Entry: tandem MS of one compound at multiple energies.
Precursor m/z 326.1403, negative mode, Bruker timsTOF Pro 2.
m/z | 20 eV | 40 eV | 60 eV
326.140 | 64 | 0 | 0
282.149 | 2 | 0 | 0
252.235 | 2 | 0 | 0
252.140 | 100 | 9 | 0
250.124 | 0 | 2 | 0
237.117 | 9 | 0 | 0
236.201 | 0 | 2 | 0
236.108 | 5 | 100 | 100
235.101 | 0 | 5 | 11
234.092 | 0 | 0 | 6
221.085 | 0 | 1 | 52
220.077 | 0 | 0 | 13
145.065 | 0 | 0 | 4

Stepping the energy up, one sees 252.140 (C17H18NO-) lose its lead to 236.108 (C16H14NO-).
Q: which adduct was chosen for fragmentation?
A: [M-H]-
Q: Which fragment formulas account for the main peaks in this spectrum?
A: 252.140 C17H18NO-; 236.108 C16H14NO-; 221.085 C15H11NO-; 220.077 C15H10NO-
Q: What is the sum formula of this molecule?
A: C19H21NO4
Q: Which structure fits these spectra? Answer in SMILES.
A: COc1cc(C)c(-c2cncc(C3OCCC3C(=O)O)c2)cc1C
